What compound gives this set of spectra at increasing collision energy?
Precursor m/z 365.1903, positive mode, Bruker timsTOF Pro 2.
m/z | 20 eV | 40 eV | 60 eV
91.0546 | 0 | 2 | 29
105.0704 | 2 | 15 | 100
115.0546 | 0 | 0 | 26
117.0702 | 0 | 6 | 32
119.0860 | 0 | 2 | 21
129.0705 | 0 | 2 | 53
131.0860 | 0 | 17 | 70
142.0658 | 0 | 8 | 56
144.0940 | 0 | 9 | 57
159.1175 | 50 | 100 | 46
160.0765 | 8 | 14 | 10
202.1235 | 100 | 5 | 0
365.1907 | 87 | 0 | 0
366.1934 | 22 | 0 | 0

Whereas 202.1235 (C13H16NO+) is the most intense fragment under gentle conditions, 105.0704 (C8H9+) prevails under harsh ones.
1. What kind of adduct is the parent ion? [M+H]+
2. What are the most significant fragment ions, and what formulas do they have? 202.1235 C13H16NO+; 160.0765 C10H10NO+; 159.1175 C12H15+; 144.0940 C11H12+; 142.0658 C10H8N+; 131.0860 C10H11+; 129.0705 C10H9+; 119.0860 C9H11+
3. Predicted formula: C19H28N2O3S
4. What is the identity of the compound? N-[(1,1-dioxo-1lambda6-thian-2-yl)methyl]-2-methyl-4-(4-methylphenyl)pyrrolidine-1-carboxamide
5. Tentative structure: Cc1ccc(C2CC(C)N(C(=O)NCC3CCCCS3(=O)=O)C2)cc1
